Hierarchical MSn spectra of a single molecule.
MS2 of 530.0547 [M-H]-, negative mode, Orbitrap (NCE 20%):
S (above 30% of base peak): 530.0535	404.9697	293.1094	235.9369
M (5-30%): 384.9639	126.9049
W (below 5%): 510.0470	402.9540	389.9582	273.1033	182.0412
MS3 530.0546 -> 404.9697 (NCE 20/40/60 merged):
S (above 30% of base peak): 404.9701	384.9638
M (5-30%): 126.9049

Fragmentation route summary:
C21H20F3IN3O2- -(C4H12FNO2)-> C17H8F2IN2-
Identify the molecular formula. C21H21F3IN3O2. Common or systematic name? Cobimetinib. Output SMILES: O=C(c1ccc(F)c(F)c1Nc1ccc(I)cc1F)N1CC(O)(C2CCCCN2)C1.
